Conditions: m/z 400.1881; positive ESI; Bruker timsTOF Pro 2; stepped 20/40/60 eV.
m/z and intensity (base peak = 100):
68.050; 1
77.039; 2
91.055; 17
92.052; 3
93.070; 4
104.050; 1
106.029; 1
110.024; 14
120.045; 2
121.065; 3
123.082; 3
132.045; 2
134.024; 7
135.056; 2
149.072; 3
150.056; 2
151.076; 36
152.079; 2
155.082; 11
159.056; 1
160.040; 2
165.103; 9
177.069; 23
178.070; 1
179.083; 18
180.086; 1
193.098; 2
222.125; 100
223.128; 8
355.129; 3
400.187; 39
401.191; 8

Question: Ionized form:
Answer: [M+H]+
Question: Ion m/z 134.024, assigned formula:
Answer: C7H4NO2+
Question: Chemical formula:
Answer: C21H25N3O5
Question: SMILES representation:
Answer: COc1cccc(OC)c1CC(=O)N1CC2CC1C2c1ocnc1C(=O)N(C)C
